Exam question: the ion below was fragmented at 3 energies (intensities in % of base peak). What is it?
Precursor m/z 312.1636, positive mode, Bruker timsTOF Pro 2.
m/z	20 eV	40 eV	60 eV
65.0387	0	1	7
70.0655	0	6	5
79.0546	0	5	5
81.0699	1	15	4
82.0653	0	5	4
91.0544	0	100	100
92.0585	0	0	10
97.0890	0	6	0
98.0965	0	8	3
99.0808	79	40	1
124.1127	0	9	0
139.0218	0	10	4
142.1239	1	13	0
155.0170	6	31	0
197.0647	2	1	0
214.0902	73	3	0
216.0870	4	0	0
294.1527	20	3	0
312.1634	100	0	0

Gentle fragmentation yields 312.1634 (C16H26NO3S+) as the main ion, while stronger fragmentation makes 91.0544 (C7H7+) the main ion.
Question: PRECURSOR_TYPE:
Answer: [M+H]+
Question: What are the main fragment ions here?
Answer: 294.1527 C16H24NO2S+, 214.0902 C10H16NO2S+, 155.0170 C7H7O2S+, 142.1239 C8H16NO+, 139.0218 C7H7OS+, 99.0808 C6H11O+, 91.0544 C7H7+, 81.0699 C6H9+
Question: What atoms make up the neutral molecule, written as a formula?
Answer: C16H25NO3S
Question: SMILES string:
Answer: O=S(=O)(CC(C)NCC1(C)CCCO1)c1ccc(C)cc1
